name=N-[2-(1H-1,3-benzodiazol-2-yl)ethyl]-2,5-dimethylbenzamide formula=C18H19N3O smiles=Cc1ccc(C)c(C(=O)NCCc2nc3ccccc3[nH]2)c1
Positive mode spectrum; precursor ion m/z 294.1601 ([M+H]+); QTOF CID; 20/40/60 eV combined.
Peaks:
145.0765,100; 133.0652,90; 105.0702,69; 294.1608,46; 79.0544,18; 77.0388,17; 103.0548,12; 92.0497,10; 276.1499,6
CCS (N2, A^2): 174.9
